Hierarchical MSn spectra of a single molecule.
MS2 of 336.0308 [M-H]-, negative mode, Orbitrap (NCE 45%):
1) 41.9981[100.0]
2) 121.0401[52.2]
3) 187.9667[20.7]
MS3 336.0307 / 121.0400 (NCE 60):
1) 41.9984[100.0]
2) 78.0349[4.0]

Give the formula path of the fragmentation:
C15H12Cl2N3O2-, minus C9H7Cl2NO gives C6H5N2O-
Question: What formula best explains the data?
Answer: C15H13Cl2N3O2
Question: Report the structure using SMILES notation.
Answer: O=C(NCCNC(=O)c1ccc(Cl)c(Cl)c1)c1ccncc1
